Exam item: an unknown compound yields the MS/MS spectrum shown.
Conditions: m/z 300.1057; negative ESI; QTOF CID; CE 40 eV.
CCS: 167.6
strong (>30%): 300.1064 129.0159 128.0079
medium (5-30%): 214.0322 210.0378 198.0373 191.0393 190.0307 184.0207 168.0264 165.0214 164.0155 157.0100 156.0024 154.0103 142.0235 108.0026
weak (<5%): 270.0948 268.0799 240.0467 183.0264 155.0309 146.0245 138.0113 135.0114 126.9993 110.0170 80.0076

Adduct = [M-H]-
Neutral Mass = 301.1126
Precursor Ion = C14H16F2NO4-
Fragments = 142.0235 C7H4F2O-; 129.0159 C6H3F2O-; 128.0079 C6H2F2O-
Formula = C14H17F2NO4
Rdbe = 6
Groups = amide; phenol; methoxy; benzene ring; morpholine; aryl fluoride
Smiles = COCCC1COCCN1C(=O)c1ccc(O)c(F)c1F
Name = 2,3-difluoro-4-[3-(2-methoxyethyl)morpholine-4-carbonyl]phenol
